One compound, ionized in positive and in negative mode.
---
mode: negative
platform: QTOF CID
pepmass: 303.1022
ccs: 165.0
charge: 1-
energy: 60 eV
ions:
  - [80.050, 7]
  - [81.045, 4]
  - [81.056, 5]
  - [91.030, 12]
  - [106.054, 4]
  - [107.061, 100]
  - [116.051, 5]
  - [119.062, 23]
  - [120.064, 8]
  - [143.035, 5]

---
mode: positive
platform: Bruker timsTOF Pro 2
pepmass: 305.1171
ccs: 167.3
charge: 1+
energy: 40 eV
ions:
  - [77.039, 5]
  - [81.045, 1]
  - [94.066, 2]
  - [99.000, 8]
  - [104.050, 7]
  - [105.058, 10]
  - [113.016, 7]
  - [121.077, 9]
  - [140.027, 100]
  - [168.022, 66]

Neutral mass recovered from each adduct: 304.1095 from 303.1022 as [M-H]-, 304.1098 from 305.1171 as [M+H]+.
FORMULA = C15H17ClN4O
FRAGMENTS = from the [M-H]- precursor, 119.062 C7H7N2-; 116.051 C8H6N-; 107.061 C6H7N2-; 91.030 C5H3N2-; 80.050 C5H6N-
SMILES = CNc1ccc(Cl)c(C(=O)N2CCCC2c2ccn[nH]2)c1
NAME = 4-chloro-N-methyl-3-[2-(1H-pyrazol-5-yl)pyrrolidine-1-carbonyl]aniline
